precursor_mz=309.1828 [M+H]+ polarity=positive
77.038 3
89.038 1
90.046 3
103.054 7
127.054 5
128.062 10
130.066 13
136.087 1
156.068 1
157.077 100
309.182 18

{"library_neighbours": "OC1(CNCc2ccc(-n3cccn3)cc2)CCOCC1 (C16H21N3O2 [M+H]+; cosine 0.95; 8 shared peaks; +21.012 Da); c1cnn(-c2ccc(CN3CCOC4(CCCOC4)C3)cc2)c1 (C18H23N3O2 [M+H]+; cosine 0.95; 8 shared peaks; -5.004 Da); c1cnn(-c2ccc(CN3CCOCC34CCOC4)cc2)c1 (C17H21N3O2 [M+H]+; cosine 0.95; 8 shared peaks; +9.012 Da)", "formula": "C17H20N6", "fragments": "157.077 C10H9N2+, 130.066 C9H8N+, 128.062 C10H8+", "groups": "secondary amine; benzene ring; pyrazole", "smiles": "Cc1nc2n(n1)CC(NCc1ccc(-n3cccn3)cc1)CC2", "instrument": "Bruker timsTOF Pro 2", "collision_energy": "stepped 20/40/60 eV", "ccs": "164.7"}
